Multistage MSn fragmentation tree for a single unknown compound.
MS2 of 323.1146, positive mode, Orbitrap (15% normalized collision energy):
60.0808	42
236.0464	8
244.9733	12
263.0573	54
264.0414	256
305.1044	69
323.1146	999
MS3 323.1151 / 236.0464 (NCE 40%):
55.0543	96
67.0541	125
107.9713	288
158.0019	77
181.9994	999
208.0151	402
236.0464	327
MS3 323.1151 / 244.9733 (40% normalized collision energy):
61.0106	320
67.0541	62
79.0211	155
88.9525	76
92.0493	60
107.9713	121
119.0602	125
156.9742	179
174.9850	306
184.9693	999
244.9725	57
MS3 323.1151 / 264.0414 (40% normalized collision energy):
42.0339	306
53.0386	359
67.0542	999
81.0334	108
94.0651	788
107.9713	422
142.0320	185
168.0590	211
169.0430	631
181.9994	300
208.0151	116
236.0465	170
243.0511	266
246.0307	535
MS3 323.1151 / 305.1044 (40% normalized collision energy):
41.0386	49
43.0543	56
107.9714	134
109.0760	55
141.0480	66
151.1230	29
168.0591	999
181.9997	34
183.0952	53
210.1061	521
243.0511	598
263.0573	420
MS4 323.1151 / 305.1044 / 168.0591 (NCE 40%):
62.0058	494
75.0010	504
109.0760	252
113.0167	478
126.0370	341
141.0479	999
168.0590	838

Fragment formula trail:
C12H18F3N4OS+, minus C4H9NO gives C8H9F3N3S+
C12H18F3N4OS+, minus C3H9N gives C9H9F3N3OS+
C12H18F3N4OS+, minus H2O gives C12H16F3N4S+, minus C5H6F3N gives C7H10N3S+
{"adduct": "[M+H]+", "formula": "C12H17F3N4OS", "smiles": "O=C(NCCC)C1CCCN(c2nc(C(F)(F)F)ns2)C1"}
